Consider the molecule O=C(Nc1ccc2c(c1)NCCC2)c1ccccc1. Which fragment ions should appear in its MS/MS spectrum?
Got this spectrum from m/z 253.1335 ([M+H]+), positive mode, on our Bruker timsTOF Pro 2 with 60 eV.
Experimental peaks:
m/z (Th);height [%];annotation
77.040;100;C6H5+
105.034;29;C7H5O+
122.061;9;C7H8NO+
117.058;5;C8H7N+
104.050;4;C7H6N+
94.042;4;
131.073;3;C9H9N+
132.081;2;C9H10N+
